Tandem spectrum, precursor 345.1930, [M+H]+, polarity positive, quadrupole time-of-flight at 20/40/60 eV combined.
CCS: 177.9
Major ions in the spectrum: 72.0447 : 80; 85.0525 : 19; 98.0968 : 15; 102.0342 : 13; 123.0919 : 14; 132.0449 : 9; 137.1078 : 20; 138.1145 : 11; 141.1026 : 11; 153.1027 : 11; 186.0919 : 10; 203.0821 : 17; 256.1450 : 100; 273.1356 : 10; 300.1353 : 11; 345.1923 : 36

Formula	C18H24N4O3
Smiles	CN(C)C(=O)N1CCN(C(=O)COc2ccc(C#N)cc2)C(C)(C)C1
